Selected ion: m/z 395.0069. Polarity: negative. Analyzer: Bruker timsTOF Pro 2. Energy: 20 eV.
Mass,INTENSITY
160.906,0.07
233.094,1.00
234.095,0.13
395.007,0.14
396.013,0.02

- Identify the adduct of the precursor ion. [M-H]-
- Determine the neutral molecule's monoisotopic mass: 396.0143
- what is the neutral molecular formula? C16H17BrN2O3S
- Precursor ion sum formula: C16H16BrN2O3S-
- Which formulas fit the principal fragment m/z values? 233.094 C12H13N2O3-; 160.906 C4H2BrS-
- Structure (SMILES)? COc1cccc(CNC(=O)C(C)NC(=O)c2ccc(Br)s2)c1
